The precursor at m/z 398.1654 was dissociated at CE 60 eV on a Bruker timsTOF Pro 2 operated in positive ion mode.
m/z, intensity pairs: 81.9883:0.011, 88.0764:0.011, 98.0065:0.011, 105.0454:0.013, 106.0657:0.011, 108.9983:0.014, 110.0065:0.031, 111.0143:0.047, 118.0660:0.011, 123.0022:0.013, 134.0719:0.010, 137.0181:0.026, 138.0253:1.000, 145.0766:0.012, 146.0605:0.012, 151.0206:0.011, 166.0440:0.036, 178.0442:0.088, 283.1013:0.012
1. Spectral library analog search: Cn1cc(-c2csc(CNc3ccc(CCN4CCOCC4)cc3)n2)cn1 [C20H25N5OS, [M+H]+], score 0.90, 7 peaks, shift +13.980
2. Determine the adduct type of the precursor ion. [M+H]+
3. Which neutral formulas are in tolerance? C17H30ClFNO4P (-1.0 ppm), C20H23N5O2S (+2.2 ppm), C17H19N9O3 (-7.5 ppm); 107 CHNOPSFCl formulas within 10 ppm
4. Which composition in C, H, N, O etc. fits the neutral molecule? C20H23N5O2S
5. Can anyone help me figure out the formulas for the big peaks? 178.0442 C8H8N3S+; 166.0440 C7H8N3S+
6. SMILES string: Cn1cc(-c2csc(CNc3ccc(CC(=O)N4CCOCC4)cc3)n2)cn1
7. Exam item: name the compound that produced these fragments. 2-[4-({[4-(1-methyl-1H-pyrazol-4-yl)-1,3-thiazol-2-yl]methyl}amino)phenyl]-1-(morpholin-4-yl)ethan-1-one
